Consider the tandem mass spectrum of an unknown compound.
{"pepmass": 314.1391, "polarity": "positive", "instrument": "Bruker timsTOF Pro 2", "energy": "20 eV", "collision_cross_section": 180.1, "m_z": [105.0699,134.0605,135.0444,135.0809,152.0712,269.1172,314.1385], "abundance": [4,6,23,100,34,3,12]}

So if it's [M+H]+, the molecule itself is 314.1391 - 1.0073 = 313.1318 Da.
Searched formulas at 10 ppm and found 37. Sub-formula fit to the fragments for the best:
C11H19N7O2S -0.9 ppm, 100%
C18H19NO4 +1.3 ppm, 100%
C13H20ClN5O2 +4.1 ppm, 100%
C12H20N5O3P +4.6 ppm, 100%
C11H16FN7O3 +6.3 ppm, 100%
Fragment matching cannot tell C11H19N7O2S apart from C18H19NO4; the correct formula is C18H19NO4 (+1.3 ppm, RDBE 10).
Breaking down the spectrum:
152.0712 C8H10NO2+, loss of C10H10O2
135.0809 C9H11O+, loss of C9H9NO3
135.0444 C8H7O2+, loss of C10H13NO2
134.0605 C8H8NO+, loss of C10H12O3
105.0699 C8H9+, loss of C10H11NO4
Putative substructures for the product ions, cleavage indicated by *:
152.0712 *NCc1ccc(C(=O)O)cc1
135.0809 *Cc1cc(C)ccc1OC
135.0444 *Cc1ccc(C(=O)O)cc1
105.0699 *Cc1cc(C)ccc1*
The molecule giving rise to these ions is COc1ccc(C)cc1CC(=O)NCc1ccc(C(=O)O)cc1 (C18H19NO4).
